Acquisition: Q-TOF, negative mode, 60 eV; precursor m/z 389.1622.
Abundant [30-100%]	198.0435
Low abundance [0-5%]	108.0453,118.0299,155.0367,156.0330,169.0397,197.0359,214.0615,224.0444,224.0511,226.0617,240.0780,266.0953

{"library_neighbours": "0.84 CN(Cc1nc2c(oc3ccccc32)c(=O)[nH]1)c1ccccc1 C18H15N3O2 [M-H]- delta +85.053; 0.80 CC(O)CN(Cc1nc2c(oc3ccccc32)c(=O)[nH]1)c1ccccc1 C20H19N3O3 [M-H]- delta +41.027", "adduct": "[M-H]-", "candidate_formulas": "C22H22N4O3 (+0.7 ppm), C12H23FN10O2S (-4.0 ppm), C11H24F2N6O7 (+5.2 ppm), C16H27ClN4O5 (+6.4 ppm), C20H29F3S2 (+8.2 ppm); 110 CHNOPSFCl formulas within 10 ppm", "formula": "C22H22N4O3", "fragments": "226.0617 C12H8N3O2-, 214.0615 C11H8N3O2-, 198.0435 C11H6N2O2-, 169.0397 C10H5N2O-, 156.0330 C9H4N2O-", "smiles": "c1(=O)[nH]c(CN2CCN(c3ccccc3OC)CC2)nc2c1oc1ccccc12"}
